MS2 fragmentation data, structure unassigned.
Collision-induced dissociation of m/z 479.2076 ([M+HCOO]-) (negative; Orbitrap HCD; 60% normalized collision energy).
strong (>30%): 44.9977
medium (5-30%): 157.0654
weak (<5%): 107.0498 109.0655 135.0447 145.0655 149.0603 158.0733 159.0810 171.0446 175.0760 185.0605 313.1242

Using [M+HCOO]-, the arithmetic 479.2076 - 44.9982 gives 434.2094 Da for M.
Only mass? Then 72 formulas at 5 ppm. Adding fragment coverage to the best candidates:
C25H32F2O2S +0.7 ppm, 100%
C20H30N6O3S -1.4 ppm, 100%
C28H34S2 -1.8 ppm, 100%
C18H24F2N10O -2.0 ppm, 100%
C24H31FO6 -2.5 ppm, 100%
The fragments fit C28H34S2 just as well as C24H31FO6, but the true formula is C24H31FO6 (-2.5 ppm, RDBE 9).
Fragments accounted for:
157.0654 C11H9O-, loss of C14H23FO7
135.0447 C8H7O2-, loss of C17H25FO6
Identity: flunisolide, C24H31FO6, structure O=C1C=CC2(C)C(=C1)C(F)CC1C2C(O)CC2(C)C1CC1OC(C)(C)OC12C(=O)CO.
Chemical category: Steroids and steroid derivatives / Hydroxysteroids
